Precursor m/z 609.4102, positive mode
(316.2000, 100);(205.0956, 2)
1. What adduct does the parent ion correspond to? [2M+Na]+
2. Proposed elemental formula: C16H27N3O2
3. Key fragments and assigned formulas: 316.2000 C16H27N3NaO2+
4. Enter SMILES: C(CC1=CCCC1)NC(=O)NCCC(=O)N1CCCCC1
5. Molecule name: 3-[2-(cyclopent-1-en-1-yl)ethyl]-1-[3-oxo-3-(piperidin-1-yl)propyl]urea
6. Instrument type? Bruker timsTOF Pro 2
7. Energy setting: stepped 20/40/60 eV
8. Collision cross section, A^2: 254.6
